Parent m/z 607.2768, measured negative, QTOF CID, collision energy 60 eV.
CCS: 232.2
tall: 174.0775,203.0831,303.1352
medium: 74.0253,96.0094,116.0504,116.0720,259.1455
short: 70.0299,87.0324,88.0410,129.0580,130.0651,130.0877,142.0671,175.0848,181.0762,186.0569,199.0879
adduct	[2M-H]-
neutral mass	304.1423
formula	C16H20N2O4
precursor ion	C32H39N4O8-
smiles	CC(C)OCC(=O)NC(Cc1c[nH]c2ccccc12)C(=O)O
